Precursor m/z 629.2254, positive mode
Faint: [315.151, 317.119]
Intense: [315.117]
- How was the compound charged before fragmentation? [2M+H]+
- Molecular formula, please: C17H18N2O2S
- Instrument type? Bruker timsTOF Pro 2
- Energy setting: 20 eV
- Collision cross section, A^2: 241.8
